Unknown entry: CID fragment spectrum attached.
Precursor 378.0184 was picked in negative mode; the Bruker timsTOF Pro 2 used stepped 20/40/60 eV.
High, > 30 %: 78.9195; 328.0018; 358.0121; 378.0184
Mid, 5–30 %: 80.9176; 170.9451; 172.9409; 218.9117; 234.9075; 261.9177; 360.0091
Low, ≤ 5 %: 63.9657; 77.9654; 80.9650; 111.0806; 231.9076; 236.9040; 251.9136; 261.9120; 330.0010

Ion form [M-H]-; neutral M computed as 378.0184 + 1.0073 = 379.0257.
The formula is C14H19BrFNO3S (+1.0 ppm, RDBE 5).
Peak-by-peak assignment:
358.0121 C14H17BrNO3S-, loss of hydrogen fluoride (FH)
328.0018 C13H15BrNO2S-, loss of CH3FO
251.9136 C6H4BrFNO2S-, loss of C8H14O
218.9117 C6H4BrO2S-, loss of C8H14FNO
78.9195 Br-, loss of C14H18FNO3S; bromide
Correct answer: O=S(=O)(NCC1(CO)CCCCC1)c1cc(Br)ccc1F with formula C14H19BrFNO3S
